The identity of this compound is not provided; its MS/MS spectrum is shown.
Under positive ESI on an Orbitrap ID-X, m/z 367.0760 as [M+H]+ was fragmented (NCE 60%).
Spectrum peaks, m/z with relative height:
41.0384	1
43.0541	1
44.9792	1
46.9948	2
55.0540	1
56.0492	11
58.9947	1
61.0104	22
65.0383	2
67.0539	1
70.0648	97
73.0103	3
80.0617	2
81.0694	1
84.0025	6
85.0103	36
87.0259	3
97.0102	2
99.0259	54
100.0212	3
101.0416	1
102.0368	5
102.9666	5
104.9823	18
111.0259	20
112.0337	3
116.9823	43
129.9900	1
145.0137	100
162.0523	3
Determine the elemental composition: C14H17F3N2O2S2
Best-matching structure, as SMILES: O=C(NCC1(O)CSCCSC1)Nc1ccc(C(F)(F)F)cc1
